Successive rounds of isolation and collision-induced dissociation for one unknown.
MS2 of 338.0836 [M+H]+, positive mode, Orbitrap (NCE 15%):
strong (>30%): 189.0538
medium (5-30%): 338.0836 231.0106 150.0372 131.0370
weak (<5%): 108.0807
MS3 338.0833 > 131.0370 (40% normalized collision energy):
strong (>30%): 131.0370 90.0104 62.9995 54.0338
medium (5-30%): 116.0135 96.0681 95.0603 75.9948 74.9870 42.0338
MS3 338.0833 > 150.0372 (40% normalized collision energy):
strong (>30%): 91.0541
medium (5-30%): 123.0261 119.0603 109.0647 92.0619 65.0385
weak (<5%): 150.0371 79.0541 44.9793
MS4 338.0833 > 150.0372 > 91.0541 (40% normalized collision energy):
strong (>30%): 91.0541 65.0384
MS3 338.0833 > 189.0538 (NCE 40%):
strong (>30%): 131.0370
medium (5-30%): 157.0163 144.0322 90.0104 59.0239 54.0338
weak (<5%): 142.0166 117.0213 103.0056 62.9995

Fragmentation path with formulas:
C14H17ClN5OS+ -(C9H9N3OS)-> C5H8ClN2+
C14H17ClN5OS+ -(C6H9ClN4O)-> C8H8NS+ -(CHNS)-> C7H7+
C14H17ClN5OS+ -(C8H7NS)-> C6H10ClN4O+
FORMULA: C14H16ClN5OS
SMILES: Cc1ccc(NC(=S)NNC(=O)c2c(Cl)c(C)nn2C)cc1
